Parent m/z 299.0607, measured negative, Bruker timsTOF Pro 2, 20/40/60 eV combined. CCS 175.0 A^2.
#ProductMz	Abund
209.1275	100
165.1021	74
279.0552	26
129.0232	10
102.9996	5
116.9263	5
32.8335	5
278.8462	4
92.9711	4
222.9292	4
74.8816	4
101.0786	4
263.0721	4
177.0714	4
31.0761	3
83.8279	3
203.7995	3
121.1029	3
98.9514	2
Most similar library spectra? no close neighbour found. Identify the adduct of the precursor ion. [M-H]-. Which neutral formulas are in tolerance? C13H14ClFN2O3 (+0.9 ppm), C13H17Cl2F3 (+6.8 ppm), C21H13Cl (-8.7 ppm), C9H18FN2O4PS (-9.7 ppm); 52 CHNOPSFCl formulas within 10 ppm. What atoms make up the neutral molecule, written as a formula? C13H14ClFN2O3. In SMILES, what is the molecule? NC(=O)C1(O)CCCN(C(=O)c2ccc(Cl)cc2F)C1. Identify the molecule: 1-(4-chloro-2-fluorobenzoyl)-3-hydroxypiperidine-3-carboxamide.
